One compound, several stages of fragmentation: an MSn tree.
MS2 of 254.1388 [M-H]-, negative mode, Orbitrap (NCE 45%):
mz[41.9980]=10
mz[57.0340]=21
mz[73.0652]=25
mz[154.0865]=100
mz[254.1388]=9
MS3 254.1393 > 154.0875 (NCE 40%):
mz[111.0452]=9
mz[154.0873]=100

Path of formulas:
C13H20NO4- -(C5H8O2)-> C8H12NO2-
FORMULA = C13H21NO4
SMILES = CC(C)(C)OC(=O)N1CC2CCCC2(C(=O)O)C1
